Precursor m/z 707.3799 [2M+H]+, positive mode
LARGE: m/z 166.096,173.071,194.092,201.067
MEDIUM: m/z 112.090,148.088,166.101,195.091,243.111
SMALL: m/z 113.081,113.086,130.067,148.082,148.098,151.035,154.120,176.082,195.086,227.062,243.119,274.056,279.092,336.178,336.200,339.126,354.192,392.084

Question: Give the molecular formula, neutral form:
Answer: C19H23N5O2
Question: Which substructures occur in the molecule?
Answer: amide, benzene ring, pyrazole
Question: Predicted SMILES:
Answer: CCc1cc(NC(=O)CCc2nc(-c3ccc(C(C)C)cc3)no2)[nH]n1
Question: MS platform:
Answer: Bruker timsTOF Pro 2
Question: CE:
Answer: 60 eV
Question: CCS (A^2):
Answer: 253.5
